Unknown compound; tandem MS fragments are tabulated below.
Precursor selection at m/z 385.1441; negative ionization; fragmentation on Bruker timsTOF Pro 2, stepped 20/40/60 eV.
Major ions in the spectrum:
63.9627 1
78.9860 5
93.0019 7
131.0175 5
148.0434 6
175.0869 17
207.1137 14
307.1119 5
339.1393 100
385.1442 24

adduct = [M+HCOO]-
precursor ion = C17H25N2O6S-
formula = C16H24N2O4S
name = 1-(1,1-dioxo-1lambda6-thian-3-yl)-3-[2-(2-methoxyphenyl)propan-2-yl]urea
smiles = COc1ccccc1C(C)(C)NC(=O)NC1CCCS(=O)(=O)C1
